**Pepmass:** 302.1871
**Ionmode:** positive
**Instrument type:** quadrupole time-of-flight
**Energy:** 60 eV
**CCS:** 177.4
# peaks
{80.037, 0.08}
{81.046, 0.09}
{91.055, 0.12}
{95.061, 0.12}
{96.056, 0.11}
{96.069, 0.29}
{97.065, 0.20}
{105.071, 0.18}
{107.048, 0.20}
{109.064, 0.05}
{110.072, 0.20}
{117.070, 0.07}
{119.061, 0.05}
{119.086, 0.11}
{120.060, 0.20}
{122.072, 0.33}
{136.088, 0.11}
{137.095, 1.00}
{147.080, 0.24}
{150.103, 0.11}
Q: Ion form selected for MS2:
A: [M+H]+
Q: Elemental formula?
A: C17H23N3O2
Q: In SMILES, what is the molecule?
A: COC(C)(C)C(=O)Nc1cc(CCc2ccccc2C)n[nH]1
Q: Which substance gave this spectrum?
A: 2-methoxy-2-methyl-N-{3-[2-(2-methylphenyl)ethyl]-1H-pyrazol-5-yl}propanamide
